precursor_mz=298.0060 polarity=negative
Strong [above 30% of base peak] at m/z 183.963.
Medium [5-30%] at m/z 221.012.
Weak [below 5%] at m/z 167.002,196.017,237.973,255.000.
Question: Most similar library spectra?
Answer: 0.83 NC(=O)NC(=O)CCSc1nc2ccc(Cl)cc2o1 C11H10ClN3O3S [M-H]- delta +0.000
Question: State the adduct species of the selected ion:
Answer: [M-H]-
Question: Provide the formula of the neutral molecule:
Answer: C11H10ClN3O3S
Question: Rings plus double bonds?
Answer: 8
Question: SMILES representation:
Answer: c1(SCCC(=O)NC(N)=O)nc2cc(Cl)ccc2o1
Question: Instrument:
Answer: Bruker timsTOF Pro 2
Question: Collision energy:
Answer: 20 eV
Question: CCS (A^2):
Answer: 160.7
